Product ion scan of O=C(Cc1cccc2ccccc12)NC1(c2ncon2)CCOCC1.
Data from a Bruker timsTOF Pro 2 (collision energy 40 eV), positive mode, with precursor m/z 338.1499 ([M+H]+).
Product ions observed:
[100.0764,7.6];[115.0552,3.0];[123.0562,29.3];[141.0707,100.0];[153.0669,9.8];[170.0927,2.1]
